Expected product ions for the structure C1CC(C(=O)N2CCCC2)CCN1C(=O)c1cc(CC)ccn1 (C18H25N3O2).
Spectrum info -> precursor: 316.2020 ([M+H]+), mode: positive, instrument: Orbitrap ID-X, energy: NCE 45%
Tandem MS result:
s [30-100%]: 72.081 [C4H10N+], 124.076 [C7H10NO+], 152.071 [C8H10NO2+], 217.134 [C13H17N2O+]
m [5-30%]: 163.087 [C9H11N2O+], 166.123 [C10H16NO+], 245.129 [C14H17N2O2+]
w [0-5%]: 98.096 [C6H12N+]
